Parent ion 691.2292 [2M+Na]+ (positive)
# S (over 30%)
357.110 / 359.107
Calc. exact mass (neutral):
334.1197
Formula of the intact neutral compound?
C16H19ClN4O2
Identify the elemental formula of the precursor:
C32H38Cl2N8NaO4+
Which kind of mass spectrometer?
Bruker timsTOF Pro 2
Which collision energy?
20 eV
CCS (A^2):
262.6
